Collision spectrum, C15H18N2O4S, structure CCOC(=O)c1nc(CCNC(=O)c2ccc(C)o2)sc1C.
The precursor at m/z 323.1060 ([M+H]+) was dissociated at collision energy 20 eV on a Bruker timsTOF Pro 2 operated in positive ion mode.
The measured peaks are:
198.059	100	C9H12NO2S+
152.017	35	C7H6NOS+
233.075	22	C12H13N2OS+
323.107	17	C15H19N2O4S+
241.065	7	C10H13N2O3S+
277.065	4	C13H13N2O3S+
195.023	3	C8H7N2O2S+
170.028	2	C7H8NO2S+
Ion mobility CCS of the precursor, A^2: 175.1
